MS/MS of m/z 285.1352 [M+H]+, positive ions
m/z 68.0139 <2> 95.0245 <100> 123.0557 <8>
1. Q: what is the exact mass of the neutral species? 284.1273
2. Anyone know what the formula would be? C15H16N4O2
3. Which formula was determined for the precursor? C15H17N4O2+
4. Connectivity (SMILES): CCOc1ccccc1-c1noc(-c2cnn(CC)c2)n1
5. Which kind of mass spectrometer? Bruker timsTOF Pro 2
6. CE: 60 eV
7. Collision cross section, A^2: 244.4
